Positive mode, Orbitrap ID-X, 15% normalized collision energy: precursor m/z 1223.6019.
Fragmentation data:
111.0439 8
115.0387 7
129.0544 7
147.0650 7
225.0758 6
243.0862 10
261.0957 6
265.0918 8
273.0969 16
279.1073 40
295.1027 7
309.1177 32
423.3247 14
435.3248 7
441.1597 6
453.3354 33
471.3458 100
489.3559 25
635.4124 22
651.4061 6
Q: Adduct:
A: [M+H]+
Q: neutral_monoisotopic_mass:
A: 1222.5982
Q: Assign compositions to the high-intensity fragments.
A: 309.1177 C12H21O9+, 295.1027 C11H19O9+, 279.1073 C11H19O8+, 273.0969 C12H17O7+, 243.0862 C11H15O6+, 147.0650 C6H11O4+, 129.0544 C6H9O3+, 115.0387 C5H7O3+
Q: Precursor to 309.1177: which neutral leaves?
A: C46H74O18
Q: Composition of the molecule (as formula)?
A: C58H94O27
Q: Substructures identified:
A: ester, alcohol, glycoside
Q: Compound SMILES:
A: CC1OC(OC2C(OC(=O)C34CCC(C)(C)CC3C3=CCC5C6(C)CC(O)C(OC7OC(CO)C(O)C(O)C7O)C(C)(CO)C6CCC5(C)C3(C)CC4)OC(CO)C(O)C2O)C(O)C(OC2OCC(O)(CO)C2O)C1OC1OCC(O)C(O)C1O
